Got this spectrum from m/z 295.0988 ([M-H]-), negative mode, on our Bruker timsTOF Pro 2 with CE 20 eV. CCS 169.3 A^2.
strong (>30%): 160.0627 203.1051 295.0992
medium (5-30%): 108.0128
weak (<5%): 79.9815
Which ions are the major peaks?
203.1051 C9H11N6-, 160.0627 C7H6N5-, 108.0128 C2H6NO2S-
Q: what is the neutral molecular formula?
C11H16N6O2S
What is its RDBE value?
7
Functional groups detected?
sulfonamide, pyrazole
Structure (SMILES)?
c1ccn(-c2cncc(NCCNS(=O)(=O)CC)n2)n1
